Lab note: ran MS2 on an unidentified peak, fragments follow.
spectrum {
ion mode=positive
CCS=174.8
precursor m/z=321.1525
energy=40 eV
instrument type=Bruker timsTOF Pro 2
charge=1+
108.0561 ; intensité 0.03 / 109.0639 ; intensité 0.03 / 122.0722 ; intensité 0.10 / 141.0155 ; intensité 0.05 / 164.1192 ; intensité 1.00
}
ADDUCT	[M+H]+
NEUTRAL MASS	320.1449
PRECURSOR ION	C16H19F2N4O+
FORMULA	C16H18F2N4O
GROUPS	amide, benzene ring, aryl fluoride
SMILES	O=C(NCCc1nnc2n1CCCCC2)c1cc(F)ccc1F
NAME	2,5-difluoro-N-(2-{5H,6H,7H,8H,9H-[1,2,4]triazolo[4,3-a]azepin-3-yl}ethyl)benzamide
